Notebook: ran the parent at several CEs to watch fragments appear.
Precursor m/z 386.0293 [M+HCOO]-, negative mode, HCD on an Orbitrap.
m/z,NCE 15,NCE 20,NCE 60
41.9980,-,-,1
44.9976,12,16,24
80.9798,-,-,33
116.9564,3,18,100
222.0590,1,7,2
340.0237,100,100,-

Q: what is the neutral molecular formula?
C15H16ClNO2S2
Proposed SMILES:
O=C(NCC1(c2ccsc2)CCOCC1)c1ccc(Cl)s1
